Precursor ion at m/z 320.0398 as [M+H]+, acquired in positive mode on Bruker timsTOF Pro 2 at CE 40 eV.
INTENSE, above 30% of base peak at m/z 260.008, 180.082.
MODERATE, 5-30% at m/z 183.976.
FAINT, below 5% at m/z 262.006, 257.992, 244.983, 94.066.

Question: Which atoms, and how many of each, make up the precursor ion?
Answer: C14H15BrN3O+
Question: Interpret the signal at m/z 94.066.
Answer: C6H8N+
Question: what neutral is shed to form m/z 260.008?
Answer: CH4N2O
Question: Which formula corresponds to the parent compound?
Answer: C14H14BrN3O
Question: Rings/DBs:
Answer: 9
Question: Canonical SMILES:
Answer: NC(=O)NC(Cc1ccccn1)c1ccc(Br)cc1
